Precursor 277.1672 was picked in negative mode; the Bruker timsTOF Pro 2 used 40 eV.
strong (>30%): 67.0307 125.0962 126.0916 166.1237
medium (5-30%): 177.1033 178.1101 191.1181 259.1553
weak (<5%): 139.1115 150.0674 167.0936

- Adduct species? [M-H]-
- From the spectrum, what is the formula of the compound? C14H22N4O2
- What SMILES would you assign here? CC(Cn1cccn1)(NC(=O)C1CCCCC1)C(N)=O
